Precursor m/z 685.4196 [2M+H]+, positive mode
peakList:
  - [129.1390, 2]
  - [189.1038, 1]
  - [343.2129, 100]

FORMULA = C19H26N4O2
SMILES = Cn1c(=O)c(CNC(=O)NC(CN)C2CCCC2)cc2ccccc21
NAME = 3-(2-amino-1-cyclopentylethyl)-1-[(1-methyl-2-oxo-1,2-dihydroquinolin-3-yl)methyl]urea
INSTRUMENT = Bruker timsTOF Pro 2
COLLISION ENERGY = 20 eV
CCS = 254.8
